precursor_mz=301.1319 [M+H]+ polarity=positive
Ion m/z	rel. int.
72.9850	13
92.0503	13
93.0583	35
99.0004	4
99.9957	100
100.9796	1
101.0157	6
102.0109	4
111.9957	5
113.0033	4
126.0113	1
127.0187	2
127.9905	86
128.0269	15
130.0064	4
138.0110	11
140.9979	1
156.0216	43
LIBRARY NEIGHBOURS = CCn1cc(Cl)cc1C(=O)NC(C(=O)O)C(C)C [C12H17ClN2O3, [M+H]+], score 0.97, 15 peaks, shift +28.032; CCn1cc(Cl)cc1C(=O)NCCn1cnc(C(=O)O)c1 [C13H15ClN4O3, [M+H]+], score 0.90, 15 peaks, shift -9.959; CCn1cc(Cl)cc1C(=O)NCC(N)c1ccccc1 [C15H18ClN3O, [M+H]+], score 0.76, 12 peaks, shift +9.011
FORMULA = C14H21ClN2O3
SMILES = CCn1cc(Cl)cc1C(=O)N(CC(=O)O)CC(C)(C)C
INSTRUMENT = Bruker timsTOF Pro 2
COLLISION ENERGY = 60 eV
CCS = 239.0
